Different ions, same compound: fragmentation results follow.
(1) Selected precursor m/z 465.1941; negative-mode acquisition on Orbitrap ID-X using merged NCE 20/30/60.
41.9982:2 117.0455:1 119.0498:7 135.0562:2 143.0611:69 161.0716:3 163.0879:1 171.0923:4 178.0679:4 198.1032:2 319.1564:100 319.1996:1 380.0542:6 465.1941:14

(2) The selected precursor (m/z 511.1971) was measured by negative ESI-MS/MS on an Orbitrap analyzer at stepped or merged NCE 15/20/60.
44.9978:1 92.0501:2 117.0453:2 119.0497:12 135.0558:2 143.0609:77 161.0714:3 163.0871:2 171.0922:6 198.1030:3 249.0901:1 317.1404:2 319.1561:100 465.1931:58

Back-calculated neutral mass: 466.2014 from 465.1941 as [M-H]-, 466.1989 from 511.1971 as [M+HCOO]-.
Formula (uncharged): C28H26N4O3. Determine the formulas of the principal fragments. from the [M-H]- precursor, 319.1564 C19H19N4O-, 171.0923 C11H11N2-, 143.0611 C9H7N2-, 119.0498 C8H7O-. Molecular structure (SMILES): O=C(Nc1cccc(C(=O)N2CCC(c3c[nH]c4ncccc34)CC2)c1)C1Cc2ccccc2O1.
